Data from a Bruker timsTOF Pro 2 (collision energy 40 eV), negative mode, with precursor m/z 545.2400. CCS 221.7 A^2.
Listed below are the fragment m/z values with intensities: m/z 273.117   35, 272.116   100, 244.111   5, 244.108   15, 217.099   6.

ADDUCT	[2M-H]-
FORMULA	C13H15N5O2
PRECURSOR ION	C26H29N10O4-
RDBE	9
SMILES	O=C(Nc1ccc(Cc2nnn[nH]2)cc1)C1CCCO1
NAME	N-{4-[(1H-1,2,3,4-tetrazol-5-yl)methyl]phenyl}oxolane-2-carboxamide
